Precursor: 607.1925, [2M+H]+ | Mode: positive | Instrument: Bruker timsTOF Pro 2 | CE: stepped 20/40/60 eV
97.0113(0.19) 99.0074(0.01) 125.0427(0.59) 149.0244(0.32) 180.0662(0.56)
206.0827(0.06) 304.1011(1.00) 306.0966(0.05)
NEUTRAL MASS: 303.0929
FORMULA: C16H17NO3S
PRECURSOR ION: C32H35N2O6S2+
FRAGMENTS: 304.1011 C16H18NO3S+, 206.0827 C11H12NO3+, 180.0662 C9H10NO3+, 149.0244 C8H5O3+, 125.0427 C7H9S+, 97.0113 C5H5S+
GROUPS: carboxylic acid, amide, benzene ring, thiophene
SMILES: CC(Cc1ccsc1)N(C)C(=O)c1cccc(C(=O)O)c1
